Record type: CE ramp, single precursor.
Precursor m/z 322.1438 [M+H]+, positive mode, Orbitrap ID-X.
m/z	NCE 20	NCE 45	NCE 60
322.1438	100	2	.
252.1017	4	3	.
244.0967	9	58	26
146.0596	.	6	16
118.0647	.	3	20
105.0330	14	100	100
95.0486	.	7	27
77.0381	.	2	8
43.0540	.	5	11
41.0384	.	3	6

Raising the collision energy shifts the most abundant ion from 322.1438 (C20H20NO3+) to 105.0330 (C7H5O+).
{"fragments": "244.0967 C14H14NO3+; 146.0596 C9H8NO+; 118.0647 C8H8N+; 105.0330 C7H5O+; 43.0540 C3H7+", "formula": "C20H19NO3", "class": "Organic oxygen compounds > Organooxygen compounds", "smiles": "Cc1c(C(=O)c2ccccc2)oc2cc(NC(=O)C(C)C)ccc12"}
